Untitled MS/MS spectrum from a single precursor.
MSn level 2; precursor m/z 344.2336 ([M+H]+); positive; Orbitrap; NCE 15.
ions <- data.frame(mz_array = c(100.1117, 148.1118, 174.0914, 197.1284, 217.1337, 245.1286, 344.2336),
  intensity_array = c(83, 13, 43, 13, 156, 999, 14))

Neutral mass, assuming [M+H]+: 344.2336 - 1.0073 = 343.2263 Da.
Even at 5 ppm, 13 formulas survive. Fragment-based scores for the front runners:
C11H31FN7O2P +0.7 ppm, 88%
C20H29N3O2 +1.0 ppm, 94%
C10H27F2N9O2 +2.2 ppm, 92%
The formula C20H29N3O2 best accounts for the observed fragments, at +1.0 ppm and RDBE 8.
Explaining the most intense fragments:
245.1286 C14H17N2O2+, loss of C6H13N
217.1337 C13H17N2O+, loss of C7H13NO
174.0914 C11H12NO+, loss of C9H18N2O
100.1117 C6H14N+, loss of C14H16N2O2
Q: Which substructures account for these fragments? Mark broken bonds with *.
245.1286 *C(=O)C(C)NC(=O)N1CCCC1c1ccccc1
217.1337 *C(C)NC(=O)N1CCCC1c1ccccc1
174.0914 *C(=O)N1CCCC1c1ccccc1
100.1117 *N1CCCCC1C
Pretty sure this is CC(NC(=O)N1CCCC1c1ccccc1)C(=O)N1CCCCC1C - formula checks out as C20H29N3O2.
